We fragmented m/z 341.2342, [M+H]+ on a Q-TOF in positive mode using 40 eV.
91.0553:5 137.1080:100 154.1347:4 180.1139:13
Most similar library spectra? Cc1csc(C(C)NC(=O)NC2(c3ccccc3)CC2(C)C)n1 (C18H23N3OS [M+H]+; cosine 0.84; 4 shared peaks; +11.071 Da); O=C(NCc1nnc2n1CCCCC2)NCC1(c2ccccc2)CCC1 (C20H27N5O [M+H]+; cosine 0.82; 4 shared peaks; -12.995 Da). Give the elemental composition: C20H28N4O. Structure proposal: Cn1nc(C)c(CCNC(=O)NCC2CC(c3ccccc3)C2)c1C.
